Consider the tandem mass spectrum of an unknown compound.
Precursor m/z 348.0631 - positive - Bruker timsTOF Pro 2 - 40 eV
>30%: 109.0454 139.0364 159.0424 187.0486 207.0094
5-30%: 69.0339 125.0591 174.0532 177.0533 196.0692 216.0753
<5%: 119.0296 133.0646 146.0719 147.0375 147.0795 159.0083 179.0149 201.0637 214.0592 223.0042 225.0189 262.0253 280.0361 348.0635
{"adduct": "[M+H]+", "formula": "C13H12F3N3O3S", "smiles": "O=S(=O)(Nc1noc(C2CC2)n1)c1ccc(CC(F)(F)F)cc1"}
